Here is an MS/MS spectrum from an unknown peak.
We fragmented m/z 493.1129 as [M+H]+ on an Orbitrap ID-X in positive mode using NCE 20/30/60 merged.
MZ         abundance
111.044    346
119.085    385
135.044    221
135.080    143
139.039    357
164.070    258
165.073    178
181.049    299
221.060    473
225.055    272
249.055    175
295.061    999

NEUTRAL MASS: 492.1056
PRECURSOR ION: C26H21O10+
FORMULA: C26H20O10
RDBE: 17
SMILES: O=C(C=Cc1ccc(O)c2oc(-c3ccc(O)c(O)c3)cc12)OC(Cc1ccc(O)c(O)c1)C(=O)O
NAME: Salvianolic acid C
MAIN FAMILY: Lamiaceae
